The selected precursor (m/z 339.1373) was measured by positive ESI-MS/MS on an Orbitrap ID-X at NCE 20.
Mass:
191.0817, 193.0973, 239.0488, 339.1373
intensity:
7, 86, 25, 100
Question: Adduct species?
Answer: [M+H]+
Question: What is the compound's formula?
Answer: C16H22N2O4S
Question: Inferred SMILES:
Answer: CN1CCOc2ccc(NS(=O)(=O)C3CCCCC3)cc2C1=O
